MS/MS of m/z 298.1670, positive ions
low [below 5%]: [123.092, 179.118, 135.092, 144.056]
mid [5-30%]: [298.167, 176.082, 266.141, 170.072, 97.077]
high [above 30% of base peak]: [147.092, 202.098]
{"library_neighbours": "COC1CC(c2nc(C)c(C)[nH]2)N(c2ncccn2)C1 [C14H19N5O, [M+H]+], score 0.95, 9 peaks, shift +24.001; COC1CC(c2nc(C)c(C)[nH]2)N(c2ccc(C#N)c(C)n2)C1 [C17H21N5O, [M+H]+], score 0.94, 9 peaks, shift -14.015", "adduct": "[M+H]+", "formula": "C16H19N5O", "fragments": "266.141 C15H16N5+; 202.098 C11H12N3O+; 176.082 C9H10N3O+; 170.072 C10H8N3+; 147.092 C9H11N2+", "neutral_losses": "CH4O (methanol) to 266.141", "smiles": "COC1CC(c2nc(C)c(C)[nH]2)N(c2ccc(C#N)cn2)C1", "instrument": "Bruker timsTOF Pro 2", "collision_energy": "20 eV"}
